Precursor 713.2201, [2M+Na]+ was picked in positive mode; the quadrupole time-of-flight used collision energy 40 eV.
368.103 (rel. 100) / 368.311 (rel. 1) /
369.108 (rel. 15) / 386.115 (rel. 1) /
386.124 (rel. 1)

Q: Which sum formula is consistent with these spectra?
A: C17H19N3O3S
